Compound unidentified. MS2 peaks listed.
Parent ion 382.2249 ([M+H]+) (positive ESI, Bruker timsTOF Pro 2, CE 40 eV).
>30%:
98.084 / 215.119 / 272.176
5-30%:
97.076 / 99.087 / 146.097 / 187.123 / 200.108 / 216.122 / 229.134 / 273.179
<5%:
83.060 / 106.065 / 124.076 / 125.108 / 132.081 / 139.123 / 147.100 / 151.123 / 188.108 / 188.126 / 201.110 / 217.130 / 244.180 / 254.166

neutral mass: 381.2165
fragments: 272.176 C16H22N3O+, 229.134 C14H17N2O+, 215.119 C13H15N2O+, 200.108 C13H14NO+, 187.123 C12H15N2+, 146.097 C10H12N+, 98.084 C5H10N2+, 97.076 C5H9N2+
formula: C21H27N5O2
rdbe: 11
smiles: O=C1C(N2CCN(Cc3nnc(C4CC4)o3)CC2)CCCN1c1ccccc1
name: 3-{4-[(5-cyclopropyl-1,3,4-oxadiazol-2-yl)methyl]piperazin-1-yl}-1-phenylpiperidin-2-one
